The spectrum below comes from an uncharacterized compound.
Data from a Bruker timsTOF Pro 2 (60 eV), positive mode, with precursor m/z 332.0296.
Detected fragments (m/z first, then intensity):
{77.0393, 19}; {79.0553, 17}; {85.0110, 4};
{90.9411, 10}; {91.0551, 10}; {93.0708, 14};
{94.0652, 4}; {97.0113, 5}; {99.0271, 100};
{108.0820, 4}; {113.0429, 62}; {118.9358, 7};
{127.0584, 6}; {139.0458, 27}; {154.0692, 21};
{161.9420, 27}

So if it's [M+H]+, the molecule itself is 332.0296 - 1.0073 = 331.0223 Da.
Within 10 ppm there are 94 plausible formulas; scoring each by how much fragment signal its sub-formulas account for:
C8H15FN3O4PS2 -0.7 ppm, 100%
C12H14ClN3O2S2 +2.2 ppm, 100%
C11H14N3O3PS2 +2.7 ppm, 100%
Both C12H14ClN3O2S2 and C11H14N3O3PS2 annotate the same product ions, yet the formula is C12H14ClN3O2S2 (+2.2 ppm, RDBE 7).
Product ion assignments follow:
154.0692 C8H12NS+, loss of C4H3ClN2O2S
139.0458 C7H9NS+, loss of C5H6ClN2O2S
118.9358 C3ClOS+, loss of C9H15N3OS
Bond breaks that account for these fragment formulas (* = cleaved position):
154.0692 *Cc1nc(C(C)(C)C)cs1
139.0458 *c1nc(C(C)(C)C)cs1
It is N-[(4-tert-butyl-1,3-thiazol-2-yl)methyl]-4-chloro-3-hydroxy-1,2-thiazole-5-carboxamide, C12H14ClN3O2S2; SMILES string CC(C)(C)c1csc(CNC(=O)c2snc(O)c2Cl)n1.
